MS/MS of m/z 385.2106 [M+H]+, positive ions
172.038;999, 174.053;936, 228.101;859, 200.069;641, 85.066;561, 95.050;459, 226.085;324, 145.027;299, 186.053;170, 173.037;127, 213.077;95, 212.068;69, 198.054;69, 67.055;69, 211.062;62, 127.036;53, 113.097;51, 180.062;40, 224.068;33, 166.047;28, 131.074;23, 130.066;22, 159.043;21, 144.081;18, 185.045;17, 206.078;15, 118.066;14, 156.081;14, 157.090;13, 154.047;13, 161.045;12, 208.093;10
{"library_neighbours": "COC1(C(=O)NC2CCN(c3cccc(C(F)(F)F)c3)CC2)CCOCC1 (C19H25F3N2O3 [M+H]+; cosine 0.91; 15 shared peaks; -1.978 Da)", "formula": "C20H27F3N2O2", "precursor_ion": "C20H28F3N2O2+", "rdbe": "7", "smiles": "CCOC1(C(=O)NC2CCN(c3cccc(C(F)(F)F)c3)CC2)CCCC1", "instrument": "Bruker timsTOF Pro 2", "collision_energy": "60 eV", "ccs": "192.8"}
